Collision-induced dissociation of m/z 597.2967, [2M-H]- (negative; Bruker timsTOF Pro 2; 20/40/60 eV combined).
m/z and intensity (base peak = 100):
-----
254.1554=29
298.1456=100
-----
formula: C18H21NO3
rdbe: 9
name: 5-{2-azatricyclo[3.3.1.1,3,7]decane-2-carbonyl}-2-methylbenzoic acid
smiles: Cc1ccc(C(=O)N2C3CC4CC(C3)CC2C4)cc1C(=O)O
